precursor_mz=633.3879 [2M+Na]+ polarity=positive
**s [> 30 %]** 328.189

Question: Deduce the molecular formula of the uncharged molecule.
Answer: C18H27NO3
Question: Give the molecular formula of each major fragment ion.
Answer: 328.189 C18H27NNaO3+
Question: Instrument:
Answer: Bruker timsTOF Pro 2
Question: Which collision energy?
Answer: stepped 20/40/60 eV
Question: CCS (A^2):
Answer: 261.8
